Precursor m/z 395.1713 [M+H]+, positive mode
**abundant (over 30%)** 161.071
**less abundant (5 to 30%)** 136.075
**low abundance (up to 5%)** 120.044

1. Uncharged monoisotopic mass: 394.1641
2. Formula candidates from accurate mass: C19H30ClF2O2P (+0.1 ppm), C21H22N4O4 (-0.2 ppm), C15H28Cl2N6O2 (-2.7 ppm), C14H19FN10O3 (+3.7 ppm), C20H25F2N2O2P (+4.7 ppm); 60 CHNOPSFCl formulas within 5 ppm
3. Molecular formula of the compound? C21H22N4O4
4. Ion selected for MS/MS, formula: C21H23N4O4+
5. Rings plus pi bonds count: 13
6. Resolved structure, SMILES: COc1cccc(N2CC(C(=O)NCc3cc(-c4ccco4)n(C)n3)CC2=O)c1
7. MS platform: Orbitrap ID-X
8. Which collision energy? NCE 60%
